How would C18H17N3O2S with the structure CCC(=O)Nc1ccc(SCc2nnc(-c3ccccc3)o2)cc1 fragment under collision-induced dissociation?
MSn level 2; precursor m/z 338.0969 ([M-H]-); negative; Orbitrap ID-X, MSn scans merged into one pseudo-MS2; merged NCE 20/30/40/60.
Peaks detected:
(41.9984, 17%) (122.0071, 21%) (150.0018, 100%) (179.0407, 7%)
